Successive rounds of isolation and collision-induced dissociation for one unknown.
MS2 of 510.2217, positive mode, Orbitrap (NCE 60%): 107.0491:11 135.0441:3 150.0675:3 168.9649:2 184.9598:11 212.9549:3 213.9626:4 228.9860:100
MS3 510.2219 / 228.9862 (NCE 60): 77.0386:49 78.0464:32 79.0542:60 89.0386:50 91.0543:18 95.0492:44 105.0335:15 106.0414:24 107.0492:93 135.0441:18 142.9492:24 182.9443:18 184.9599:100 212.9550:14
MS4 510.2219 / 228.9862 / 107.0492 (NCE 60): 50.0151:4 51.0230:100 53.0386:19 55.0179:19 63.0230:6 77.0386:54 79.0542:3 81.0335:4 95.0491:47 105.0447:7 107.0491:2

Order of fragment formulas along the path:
C26H41BrNO4+, minus C17H31NO2 gives C9H10BrO2+, minus C2H3BrO gives C7H7O+
Adduct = [M]+
Formula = C26H41BrNO4+
Class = Lipids and lipid-like molecules > Prenol lipids > Monoterpenoids
Smiles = COc1cc(Br)c(C[N+]2(CCOCCC3CCC4CC3C4(C)C)CCOCC2)cc1OC
Name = Pinaverium
